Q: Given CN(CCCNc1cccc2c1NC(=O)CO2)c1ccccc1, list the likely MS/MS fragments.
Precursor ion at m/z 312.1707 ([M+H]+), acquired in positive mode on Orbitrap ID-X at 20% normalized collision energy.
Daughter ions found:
30-100%: 120.0807,148.1120,177.0660,205.0973,312.1711
5-30%: 108.0807
